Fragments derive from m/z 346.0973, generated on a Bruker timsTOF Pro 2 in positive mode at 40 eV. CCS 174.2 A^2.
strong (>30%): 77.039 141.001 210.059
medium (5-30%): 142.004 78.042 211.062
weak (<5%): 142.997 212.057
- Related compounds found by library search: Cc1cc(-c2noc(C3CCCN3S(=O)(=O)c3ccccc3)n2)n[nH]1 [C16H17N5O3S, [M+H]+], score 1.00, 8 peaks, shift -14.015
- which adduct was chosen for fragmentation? [M+H]+
- Exact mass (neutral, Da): 345.0896
- Formulas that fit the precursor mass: C15H15N5O3S (+1.3 ppm), C14H19NO7S (+5.2 ppm), C9H17ClF5N3O3 (+6.3 ppm), C12H16ClF4N3O2 (+9.6 ppm); 87 CHNOPSFCl formulas within 10 ppm
- What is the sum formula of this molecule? C15H15N5O3S
- What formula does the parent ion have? C15H16N5O3S+
- Main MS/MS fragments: 210.059 C10H12NO2S+; 141.001 C6H5O2S+; 77.039 C6H5+
- Which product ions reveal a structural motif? 77.039 = phenyl
- Unsaturation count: 11
- Can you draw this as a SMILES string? c1(S(=O)(=O)N2CCCC2c2nc(-c3cc[nH]n3)no2)ccccc1
